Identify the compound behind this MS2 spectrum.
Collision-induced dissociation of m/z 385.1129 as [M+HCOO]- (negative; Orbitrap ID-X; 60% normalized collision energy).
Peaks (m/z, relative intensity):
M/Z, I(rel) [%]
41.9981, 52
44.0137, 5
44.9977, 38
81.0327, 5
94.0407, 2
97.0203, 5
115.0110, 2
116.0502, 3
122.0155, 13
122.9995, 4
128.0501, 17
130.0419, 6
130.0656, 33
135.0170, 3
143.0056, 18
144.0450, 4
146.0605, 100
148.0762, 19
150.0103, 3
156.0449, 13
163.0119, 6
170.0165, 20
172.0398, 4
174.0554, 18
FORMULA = C15H15F3N4O2
SMILES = O=C(Nc1cnn(CC(F)(F)F)c1)NC1c2ccccc2CC1O
